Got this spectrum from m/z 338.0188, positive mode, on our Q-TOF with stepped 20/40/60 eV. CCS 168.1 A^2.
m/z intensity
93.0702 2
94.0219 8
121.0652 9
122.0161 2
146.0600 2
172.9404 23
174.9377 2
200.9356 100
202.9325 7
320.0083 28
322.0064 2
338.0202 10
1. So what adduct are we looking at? [M+H]+
2. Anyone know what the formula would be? C15H13BrFNO2
3. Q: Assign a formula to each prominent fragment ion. 320.0083 C15H12BrFNO+, 200.9356 C7H3BrFO+, 172.9404 C6H3BrF+
4. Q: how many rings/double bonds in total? 9
5. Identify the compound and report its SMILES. O=C(Nc1ccc(CCO)cc1)c1c(F)cccc1Br
